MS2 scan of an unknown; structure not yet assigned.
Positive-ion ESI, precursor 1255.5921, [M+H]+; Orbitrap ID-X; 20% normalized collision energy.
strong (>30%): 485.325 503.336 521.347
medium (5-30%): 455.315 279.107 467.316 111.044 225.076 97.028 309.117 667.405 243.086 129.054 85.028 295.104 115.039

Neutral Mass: 1254.5881
Precursor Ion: C58H95O29+
Fragments: 309.117 C12H21O9+, 279.107 C11H19O8+, 97.028 C5H5O2+
Formula: C58H94O29
Rdbe: 12
Class: Lipids and lipid-like molecules > Prenol lipids
Np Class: Terpenoids; Triterpenoids
Groups: ester; alcohol; glycoside
Smiles: CC1OC(OC2C(OC(=O)C34CCC(C)(C)CC3C3=CCC5C6(C)CC(O)C(OC7OC(COC8OC(CO)C(O)C(O)C8O)C(O)C(O)C7O)C(CO)(CO)C6CCC5(C)C3(C)CC4O)OCC(O)C2O)C(O)C(O)C1OC1OCC(O)C(O)C1O
Name: Deapi-platycodin D3
Main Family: Campanulaceae
